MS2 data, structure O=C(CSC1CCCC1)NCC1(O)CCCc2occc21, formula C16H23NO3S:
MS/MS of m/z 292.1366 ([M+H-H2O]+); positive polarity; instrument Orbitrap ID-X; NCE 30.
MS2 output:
major, over 30% at m/z 92.0164 / 133.0648 / 150.0913.
moderate, 5 to 30% at m/z 102.0008 / 105.0698 / 115.0576 / 123.0804 / 224.0740.
